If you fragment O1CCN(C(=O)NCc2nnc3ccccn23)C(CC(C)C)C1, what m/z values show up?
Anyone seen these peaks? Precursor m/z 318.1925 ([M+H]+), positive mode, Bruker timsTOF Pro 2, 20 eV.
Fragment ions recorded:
318.193 (39)[C16H24N5O2+] 175.062 (100)[C8H7N4O+] 144.139 (17)[C8H18NO+] 132.056 (5)[C7H6N3+]
